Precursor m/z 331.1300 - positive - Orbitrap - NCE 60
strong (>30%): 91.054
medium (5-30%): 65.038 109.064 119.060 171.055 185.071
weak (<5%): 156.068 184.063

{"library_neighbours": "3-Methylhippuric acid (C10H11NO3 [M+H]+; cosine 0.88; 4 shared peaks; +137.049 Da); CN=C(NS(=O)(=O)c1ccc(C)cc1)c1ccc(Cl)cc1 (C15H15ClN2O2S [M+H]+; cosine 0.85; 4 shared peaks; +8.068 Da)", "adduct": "[M+H]+", "formula": "C18H14N6O", "precursor_ion": "C18H15N6O+", "smiles": "Cc1ccc(-n2nnc(C(=O)Nc3cccc4ncccc34)n2)cc1"}
